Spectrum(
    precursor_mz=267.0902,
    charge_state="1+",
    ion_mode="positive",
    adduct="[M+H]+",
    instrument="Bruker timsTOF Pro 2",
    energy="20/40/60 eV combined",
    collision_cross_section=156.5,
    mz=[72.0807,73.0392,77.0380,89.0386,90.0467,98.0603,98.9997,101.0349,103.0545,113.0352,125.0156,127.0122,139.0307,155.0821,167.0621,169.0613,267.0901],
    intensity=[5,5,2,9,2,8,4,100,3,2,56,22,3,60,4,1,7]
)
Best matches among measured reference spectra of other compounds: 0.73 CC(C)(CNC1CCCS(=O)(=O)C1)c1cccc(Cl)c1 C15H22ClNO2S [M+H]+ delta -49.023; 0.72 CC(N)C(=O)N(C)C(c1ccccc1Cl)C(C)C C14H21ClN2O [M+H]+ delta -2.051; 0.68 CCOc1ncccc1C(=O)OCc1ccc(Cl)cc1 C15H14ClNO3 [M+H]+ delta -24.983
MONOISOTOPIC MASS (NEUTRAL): 266.0822
Determine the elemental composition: C13H15ClN2O2
Assign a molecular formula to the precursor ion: C13H16ClN2O2+
Top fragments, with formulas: 155.0821 C7H11N2O2+; 125.0156 C7H6Cl+; 101.0349 C3H5N2O2+; 98.0603 C5H8NO+; 73.0392 C2H5N2O+
Diagnostic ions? 125.0156 = chlorobenzyl
How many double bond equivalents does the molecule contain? 7
Which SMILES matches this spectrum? CC(C)(CN1C(=O)CNC1=O)c1cccc(Cl)c1
